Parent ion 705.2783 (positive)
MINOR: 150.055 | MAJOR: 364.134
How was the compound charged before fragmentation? [2M+Na]+
Which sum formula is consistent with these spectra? C17H21F2NO4
Best-matching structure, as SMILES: CC(C)C(Oc1ccc(F)cc1F)C(=O)N1CCC(C(=O)O)CC1
Substance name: 1-[2-(2,4-difluorophenoxy)-3-methylbutanoyl]piperidine-4-carboxylic acid
Instrument: Bruker timsTOF Pro 2
Energy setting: 20/40/60 eV combined
Collision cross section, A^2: 258.1
